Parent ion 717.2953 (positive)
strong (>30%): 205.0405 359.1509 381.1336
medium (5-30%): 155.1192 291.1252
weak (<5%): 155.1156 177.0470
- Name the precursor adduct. [2M+H]+
- Calculate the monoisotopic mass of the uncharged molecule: 358.1441
- Formula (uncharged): C18H19FN4O3
- Composition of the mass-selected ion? C36H39F2N8O6+
- SMILES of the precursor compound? O=C(Cn1cnc2cccc(F)c2c1=O)N1CCN(C(=O)C2CC2)CC1
- MS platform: Bruker timsTOF Pro 2
- Collision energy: 40 eV
- CCS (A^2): 244.5
